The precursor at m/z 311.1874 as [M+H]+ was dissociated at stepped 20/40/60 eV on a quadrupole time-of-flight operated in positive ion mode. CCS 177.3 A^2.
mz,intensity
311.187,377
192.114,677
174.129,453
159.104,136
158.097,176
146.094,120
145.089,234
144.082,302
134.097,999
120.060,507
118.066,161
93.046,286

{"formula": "C18H22N4O", "fragments": "192.114 C10H14N3O+; 174.129 C12H16N+; 144.082 C10H10N+; 134.097 C9H12N+; 93.046 C5H5N2+", "smiles": "CCC1CN(C)c2ccccc2CN1C(=O)c1cnc(C)cn1"}
